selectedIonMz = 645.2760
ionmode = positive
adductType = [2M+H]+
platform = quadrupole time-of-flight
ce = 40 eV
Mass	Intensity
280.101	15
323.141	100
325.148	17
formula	C16H22N2O3S
smiles	CC1NCCCC1C(=O)NCc1ccc2c(c1)CCS2(=O)=O
